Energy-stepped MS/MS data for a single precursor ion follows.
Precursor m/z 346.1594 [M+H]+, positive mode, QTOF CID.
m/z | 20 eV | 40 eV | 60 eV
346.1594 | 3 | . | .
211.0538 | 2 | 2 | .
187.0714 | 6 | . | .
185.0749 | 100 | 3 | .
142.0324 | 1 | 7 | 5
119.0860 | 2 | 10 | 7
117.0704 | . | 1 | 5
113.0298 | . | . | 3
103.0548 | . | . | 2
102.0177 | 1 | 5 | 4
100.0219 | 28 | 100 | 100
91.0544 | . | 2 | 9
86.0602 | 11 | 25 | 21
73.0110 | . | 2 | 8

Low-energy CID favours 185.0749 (C8H13N2OS+), whereas high-energy CID favours 100.0219 (C4H6NS+).
- Major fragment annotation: 185.0749 C8H13N2OS+, 100.0219 C4H6NS+, 86.0602 C4H8NO+
- Write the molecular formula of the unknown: C18H23N3O2S
- Structure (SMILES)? CCc1ccccc1CNC(=O)N1CCOCC1c1nc(C)cs1
